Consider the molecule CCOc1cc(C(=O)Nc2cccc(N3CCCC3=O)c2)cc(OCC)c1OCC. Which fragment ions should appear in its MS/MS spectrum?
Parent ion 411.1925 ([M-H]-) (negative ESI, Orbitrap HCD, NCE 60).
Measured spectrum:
productMz = np.array([367.1295,353.1132,335.1036,325.0815,324.0741,323.0663,310.0950,295.0713,284.0790,267.0767,201.0655,169.0497,163.9980,151.0392,149.0473,136.0156,123.0080,122.0002,120.0085,67.0183])
y = np.array([12,91,10,10,100,8,7,62,9,12,12,45,16,74,23,13,20,36,22,51])
assignment = ["C20H19N2O5-","C19H17N2O5-","C19H15N2O4-","","","","C17H14N2O4-","","","","C11H9N2O2-","","","","","","","","","C4H3O-"]
